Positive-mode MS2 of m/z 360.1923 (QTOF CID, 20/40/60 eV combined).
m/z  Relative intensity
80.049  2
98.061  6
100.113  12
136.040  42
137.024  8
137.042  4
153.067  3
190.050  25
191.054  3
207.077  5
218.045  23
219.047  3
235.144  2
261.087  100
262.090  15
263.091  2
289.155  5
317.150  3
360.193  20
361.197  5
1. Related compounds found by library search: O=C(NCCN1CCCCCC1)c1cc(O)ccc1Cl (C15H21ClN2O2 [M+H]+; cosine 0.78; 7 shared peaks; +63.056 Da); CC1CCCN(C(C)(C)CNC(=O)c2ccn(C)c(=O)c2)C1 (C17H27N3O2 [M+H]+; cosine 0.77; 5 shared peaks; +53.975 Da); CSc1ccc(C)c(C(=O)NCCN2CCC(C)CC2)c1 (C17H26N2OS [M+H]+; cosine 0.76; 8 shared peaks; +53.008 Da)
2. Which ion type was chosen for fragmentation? [M+H]+
3. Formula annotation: C19H25N3O4
4. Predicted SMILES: CN1CC(C(=O)Nc2ccc(C(=O)NC3CCCCC3)c(O)c2)CC1=O
